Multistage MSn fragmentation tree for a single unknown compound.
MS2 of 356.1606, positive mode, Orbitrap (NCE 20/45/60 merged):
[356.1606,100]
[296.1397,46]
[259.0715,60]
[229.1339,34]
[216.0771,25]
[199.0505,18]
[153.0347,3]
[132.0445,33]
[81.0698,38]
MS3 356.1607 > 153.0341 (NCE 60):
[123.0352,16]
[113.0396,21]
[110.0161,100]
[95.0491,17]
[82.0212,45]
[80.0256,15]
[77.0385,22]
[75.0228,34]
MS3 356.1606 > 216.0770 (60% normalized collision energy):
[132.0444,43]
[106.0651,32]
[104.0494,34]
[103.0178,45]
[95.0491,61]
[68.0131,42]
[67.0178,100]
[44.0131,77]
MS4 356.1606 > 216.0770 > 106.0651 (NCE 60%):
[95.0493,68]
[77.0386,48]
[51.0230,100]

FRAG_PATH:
C19H22N3O4+ -(C8H17N3O3)-> C11H5O+
C19H22N3O4+ -(C8H12O2)-> C11H10N3O2+ -(C4H2N2O2)-> C7H8N+
Ionization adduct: [M+H]+. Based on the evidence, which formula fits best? C19H21N3O4. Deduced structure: COC(=O)Cc1cc(=O)n(-c2ccc(C(=O)N3C4CCC3CC4)cc2)[nH]1.
